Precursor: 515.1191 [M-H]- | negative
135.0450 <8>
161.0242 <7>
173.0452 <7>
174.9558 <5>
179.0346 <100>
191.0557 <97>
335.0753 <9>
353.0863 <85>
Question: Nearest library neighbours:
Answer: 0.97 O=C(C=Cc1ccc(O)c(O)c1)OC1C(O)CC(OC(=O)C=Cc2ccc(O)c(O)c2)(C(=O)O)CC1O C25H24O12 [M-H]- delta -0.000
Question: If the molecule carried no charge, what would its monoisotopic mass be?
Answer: 516.1268
Question: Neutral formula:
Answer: C25H24O12
Question: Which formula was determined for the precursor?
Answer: C25H23O12-
Question: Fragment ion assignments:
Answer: 353.0863 C16H17O9-; 335.0753 C16H15O8-; 191.0557 C7H11O6-; 179.0346 C9H7O4-; 135.0450 C8H7O2-
Question: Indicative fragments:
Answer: 191.0557 = quinate; 179.0346 = caffeate
Question: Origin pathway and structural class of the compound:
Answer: Shikimates and Phenylpropanoids > Phenylpropanoids (C6-C3) > Cinnamic acids and derivatives
Question: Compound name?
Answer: Cynarin
Question: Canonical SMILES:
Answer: O=C(C=Cc1ccc(O)c(O)c1)OC1CC(OC(=O)C=Cc2ccc(O)c(O)c2)(C(=O)O)CC(O)C1O
Question: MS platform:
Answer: Orbitrap ID-X
Question: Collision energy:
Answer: NCE 30%
